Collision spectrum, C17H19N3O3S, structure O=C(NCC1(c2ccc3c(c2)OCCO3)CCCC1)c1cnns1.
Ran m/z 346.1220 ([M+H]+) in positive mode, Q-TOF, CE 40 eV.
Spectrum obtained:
**big peaks (above 30% of base peak)** 87.002 149.060
**mid-size peaks (5-30%)** 79.055 81.071 163.040 260.129
**small peaks (below 5%)** 137.061 175.076
